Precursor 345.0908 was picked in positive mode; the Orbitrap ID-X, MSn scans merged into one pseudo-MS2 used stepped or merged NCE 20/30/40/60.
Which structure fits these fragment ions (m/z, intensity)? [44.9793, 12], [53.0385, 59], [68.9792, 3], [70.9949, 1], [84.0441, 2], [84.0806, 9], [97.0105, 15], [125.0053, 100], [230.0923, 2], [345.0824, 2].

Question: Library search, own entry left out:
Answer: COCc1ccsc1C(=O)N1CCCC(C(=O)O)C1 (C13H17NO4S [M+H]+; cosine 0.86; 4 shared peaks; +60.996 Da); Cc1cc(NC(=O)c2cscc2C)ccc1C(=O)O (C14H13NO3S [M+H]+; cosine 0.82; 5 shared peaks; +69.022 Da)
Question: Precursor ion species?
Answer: [M+H]+
Question: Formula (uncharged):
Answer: C17H16N2O4S
Question: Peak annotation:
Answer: 125.0053 C6H5OS+, 97.0105 C5H5S+
Question: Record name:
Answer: 2-{3-hydroxy-3-[2-(5-methylthiophen-2-yl)-2-oxoethyl]-2-oxo-2,3-dihydro-1H-indol-1-yl}acetamide
Question: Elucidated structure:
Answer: Cc1ccc(C(=O)CC2(O)C(=O)N(CC(N)=O)c3ccccc32)s1
